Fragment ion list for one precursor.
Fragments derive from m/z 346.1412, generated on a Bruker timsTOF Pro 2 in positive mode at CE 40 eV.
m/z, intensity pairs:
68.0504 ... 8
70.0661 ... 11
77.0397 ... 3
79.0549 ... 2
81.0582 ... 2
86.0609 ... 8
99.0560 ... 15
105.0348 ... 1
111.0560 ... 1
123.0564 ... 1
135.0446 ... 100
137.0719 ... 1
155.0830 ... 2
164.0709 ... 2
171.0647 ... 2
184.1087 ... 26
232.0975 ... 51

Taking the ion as [M+H]+, the neutral mass is 346.1412 - 1.0073 = 345.1339 Da.
Formula: C17H19N3O5, +4.2 ppm, RDBE 10 (one of 62 candidates at 10 ppm).
Major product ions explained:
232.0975 C13H14NO3+, loss of C4H6N2O2
184.1087 C8H14N3O2+, loss of C9H6O3
135.0446 C8H7O2+, loss of C9H13N3O3; methylenedioxybenzyl or methoxybenzoyl
99.0560 C4H7N2O+, loss of C13H13NO4
86.0609 C4H8NO+, loss of C13H12N2O4
70.0661 C4H8N+, loss of C13H12N2O5; pyrrolinium (proline/pyrrolidine immonium)
68.0504 C4H6N+, loss of C13H14N2O5
Everything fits O1COc2ccc(CC(=O)N3CC(O)C(Oc4cnn(C)c4)C3)cc21, a C17H19N3O5 molecule.
